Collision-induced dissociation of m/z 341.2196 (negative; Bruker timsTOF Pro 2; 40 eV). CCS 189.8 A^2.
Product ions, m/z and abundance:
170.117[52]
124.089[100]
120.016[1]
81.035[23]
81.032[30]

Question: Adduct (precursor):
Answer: [M+HCOO]-
Question: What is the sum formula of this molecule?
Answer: C15H28N4O2
Question: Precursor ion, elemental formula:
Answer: C16H29N4O4-
Question: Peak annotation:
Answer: 170.117 C9H16NO2-; 124.089 C6H10N3-; 81.035 C5H5O-
Question: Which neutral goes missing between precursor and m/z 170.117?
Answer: C7H13N3O2
Question: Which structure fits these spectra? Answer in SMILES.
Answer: CCCn1cc(NC(=O)NCC(C)(O)CCC(C)C)cn1
